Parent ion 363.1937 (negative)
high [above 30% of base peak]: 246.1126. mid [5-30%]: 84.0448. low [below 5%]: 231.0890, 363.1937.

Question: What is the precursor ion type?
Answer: [M-H]-
Question: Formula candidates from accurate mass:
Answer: C12H25F5N6O (-0.1 ppm), C22H27F3O (-1.2 ppm), C19H28N2O5 (+3.2 ppm), C17H30F2N2O2S (+3.8 ppm), C19H37ClS2 (-4.2 ppm); 21 CHNOPSFCl formulas within 5 ppm
Question: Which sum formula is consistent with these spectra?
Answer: C19H28N2O5
Question: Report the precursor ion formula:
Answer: C19H27N2O5-
Question: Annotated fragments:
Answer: 246.1126 C14H16NO3-; 231.0890 C13H13NO3-
Question: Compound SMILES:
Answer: COC(=O)CCCNC(=O)C(CC(C)C)NC(=O)c1ccc(OC)cc1
Question: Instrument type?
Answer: Orbitrap ID-X
Question: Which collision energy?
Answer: NCE 15%
